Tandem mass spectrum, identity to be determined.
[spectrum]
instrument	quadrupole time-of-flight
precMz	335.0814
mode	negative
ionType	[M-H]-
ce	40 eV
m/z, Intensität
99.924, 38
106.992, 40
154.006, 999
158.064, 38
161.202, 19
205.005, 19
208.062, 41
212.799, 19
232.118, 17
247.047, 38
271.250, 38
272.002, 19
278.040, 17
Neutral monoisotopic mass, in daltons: 336.0877. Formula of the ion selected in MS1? C16H16ClN2O4-. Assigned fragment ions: 208.062 C10H10NO4-, 154.006 C7H5ClNO-. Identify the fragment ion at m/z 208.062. C10H10NO4-. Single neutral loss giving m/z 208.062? C6H6ClN. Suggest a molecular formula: C16H17ClN2O4. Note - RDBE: 9. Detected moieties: carboxylic acid, amide, methoxy, benzene ring, aryl chloride. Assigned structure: COc1ccc(C(NC(=O)c2ccc(C)n2C)C(=O)O)cc1Cl.
